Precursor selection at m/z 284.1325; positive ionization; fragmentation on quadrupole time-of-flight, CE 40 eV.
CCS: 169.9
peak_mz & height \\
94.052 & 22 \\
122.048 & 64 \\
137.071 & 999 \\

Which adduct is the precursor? [M+H]+. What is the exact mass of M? 283.1245. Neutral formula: C12H15F2N5O. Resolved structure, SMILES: c1(C(C)C)cc(C(=O)Nc2cnn(CC(F)F)c2)n[nH]1.
